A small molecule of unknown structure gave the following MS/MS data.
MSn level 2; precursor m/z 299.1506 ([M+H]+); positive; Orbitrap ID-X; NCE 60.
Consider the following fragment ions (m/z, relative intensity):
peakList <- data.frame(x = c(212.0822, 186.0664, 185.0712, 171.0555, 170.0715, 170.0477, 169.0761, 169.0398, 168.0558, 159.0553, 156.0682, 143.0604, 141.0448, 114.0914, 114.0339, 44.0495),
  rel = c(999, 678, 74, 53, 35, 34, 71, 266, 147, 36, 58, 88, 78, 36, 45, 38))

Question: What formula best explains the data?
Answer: C16H18N4O2
Question: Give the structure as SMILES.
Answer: O=c1c2[nH]c3ccccc3c2cnn1CCN1CCOCC1
